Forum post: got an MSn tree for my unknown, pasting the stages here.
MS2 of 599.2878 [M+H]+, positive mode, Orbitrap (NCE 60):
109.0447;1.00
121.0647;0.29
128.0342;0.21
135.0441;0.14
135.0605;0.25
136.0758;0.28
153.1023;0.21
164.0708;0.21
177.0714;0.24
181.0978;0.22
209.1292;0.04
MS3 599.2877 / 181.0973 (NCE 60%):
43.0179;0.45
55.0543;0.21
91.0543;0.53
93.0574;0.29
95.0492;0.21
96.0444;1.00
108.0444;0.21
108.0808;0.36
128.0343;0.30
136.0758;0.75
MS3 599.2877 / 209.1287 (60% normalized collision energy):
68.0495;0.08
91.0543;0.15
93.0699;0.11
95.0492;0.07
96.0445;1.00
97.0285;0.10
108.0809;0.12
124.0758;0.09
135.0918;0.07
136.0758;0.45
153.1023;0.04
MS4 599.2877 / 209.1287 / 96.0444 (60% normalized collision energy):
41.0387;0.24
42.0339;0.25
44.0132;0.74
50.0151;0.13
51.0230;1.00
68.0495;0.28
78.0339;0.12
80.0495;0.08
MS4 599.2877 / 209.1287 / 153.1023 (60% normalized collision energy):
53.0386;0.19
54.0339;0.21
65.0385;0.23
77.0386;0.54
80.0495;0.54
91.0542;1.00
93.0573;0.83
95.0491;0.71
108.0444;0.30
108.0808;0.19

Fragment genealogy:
C31H40FN4O7+, minus C22H27FN2O5 gives C9H13N2O2+
C31H40FN4O7+, minus C20H23FN2O5 gives C11H17N2O2+, minus C6H11NO gives C5H6NO+
C31H40FN4O7+, minus C20H23FN2O5 gives C11H17N2O2+, minus C3H4O gives C8H13N2O+
1. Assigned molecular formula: C31H39FN4O7
2. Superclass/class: Carboxylic acid derivatives
3. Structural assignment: CCOC(=O)C=CC(CC1CCNC1=O)NC(=O)C(CC(=O)C(NC(=O)c1cc(C)on1)C(C)C)Cc1ccc(F)cc1
4. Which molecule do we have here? Rupintrivir
